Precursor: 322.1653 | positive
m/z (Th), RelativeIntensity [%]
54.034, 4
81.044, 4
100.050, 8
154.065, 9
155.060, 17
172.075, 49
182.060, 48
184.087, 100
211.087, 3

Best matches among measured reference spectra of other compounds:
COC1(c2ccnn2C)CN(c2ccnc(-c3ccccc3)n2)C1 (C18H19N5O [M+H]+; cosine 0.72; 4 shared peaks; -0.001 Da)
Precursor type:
[M+H]+
Neutral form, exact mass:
321.1590
Possible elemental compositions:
C10H23N7O3S (-0.9 ppm), C13H19F4N5 (+1.1 ppm), C18H19N5O (-2.9 ppm), C10H21ClFN9 (-3.8 ppm), C12H24ClF4N3 (-4.6 ppm); 12 CHNOPSFCl formulas within 5 ppm
Suggest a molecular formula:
C18H19N5O
m/z 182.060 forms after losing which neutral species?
C6H12N4
What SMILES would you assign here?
c1(-c2ccccc2)cncc(C(=O)NCc2ncnn2C(C)C)c1
Instrument:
Orbitrap ID-X
Energy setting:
45% (normalized)
